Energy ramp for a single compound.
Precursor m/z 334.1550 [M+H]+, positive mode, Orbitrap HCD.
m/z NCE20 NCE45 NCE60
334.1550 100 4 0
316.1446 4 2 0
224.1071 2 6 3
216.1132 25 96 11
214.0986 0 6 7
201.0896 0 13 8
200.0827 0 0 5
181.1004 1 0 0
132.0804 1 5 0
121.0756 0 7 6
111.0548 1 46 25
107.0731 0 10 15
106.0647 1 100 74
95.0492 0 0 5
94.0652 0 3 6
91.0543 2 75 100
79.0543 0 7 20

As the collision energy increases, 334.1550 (C20H20N3O2+) gives way to 91.0543 (C7H7+) as the dominant ion.
- Determine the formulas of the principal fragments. 216.1132 C12H14N3O+; 201.0896 C11H11N3O+; 111.0548 C5H7N2O+; 107.0731 C7H9N+; 106.0647 C7H8N+; 91.0543 C7H7+; 79.0543 C6H7+
- Elemental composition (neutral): C20H19N3O2
- SMILES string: Cc1ccc(Oc2ccc(N(C)C(=O)Cc3ccccc3)cc2)nn1
